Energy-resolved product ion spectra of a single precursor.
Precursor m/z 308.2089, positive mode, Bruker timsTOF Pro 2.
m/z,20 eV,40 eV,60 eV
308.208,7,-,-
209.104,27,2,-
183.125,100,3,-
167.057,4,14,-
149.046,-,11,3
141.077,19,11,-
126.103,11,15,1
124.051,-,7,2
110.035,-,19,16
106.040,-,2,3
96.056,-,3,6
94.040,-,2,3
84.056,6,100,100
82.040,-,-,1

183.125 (C8H15N4O+) is most intense at low collision energy but is overtaken by 84.056 (C3H6N3+) at high collision energy.
Question: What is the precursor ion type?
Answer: [M+H]+
Question: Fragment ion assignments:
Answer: 209.104 C9H13N4O2+, 183.125 C8H15N4O+, 167.057 C6H7N4O2+, 149.046 C6H5N4O+, 141.077 C5H9N4O+, 126.103 C6H12N3+, 110.035 C4H4N3O+, 84.056 C3H6N3+
Question: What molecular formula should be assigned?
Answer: C15H25N5O2
Question: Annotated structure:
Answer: CC(C)n1nccc1NC(=O)CNC(=O)NC1CCCCC1
